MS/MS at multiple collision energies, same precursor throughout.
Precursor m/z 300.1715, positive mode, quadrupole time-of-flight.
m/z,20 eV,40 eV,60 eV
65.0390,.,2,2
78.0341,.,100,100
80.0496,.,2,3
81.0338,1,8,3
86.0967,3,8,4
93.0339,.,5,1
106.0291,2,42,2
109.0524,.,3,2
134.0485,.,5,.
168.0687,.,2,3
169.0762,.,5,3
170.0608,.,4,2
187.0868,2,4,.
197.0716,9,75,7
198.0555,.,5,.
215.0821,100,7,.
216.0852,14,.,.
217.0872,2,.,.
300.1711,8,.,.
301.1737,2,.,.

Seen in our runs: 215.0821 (C12H11N2O2+) tops the low-energy scan, 78.0341 (C5H4N+) tops the high-energy scan.
Adduct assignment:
[M+H]+
Elemental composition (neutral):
C17H21N3O2
Structure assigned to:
N-[2-(furan-2-yl)-2-(piperidin-1-yl)ethyl]pyridine-2-carboxamide
What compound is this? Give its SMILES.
O=C(NCC(c1ccco1)N1CCCCC1)c1ccccn1
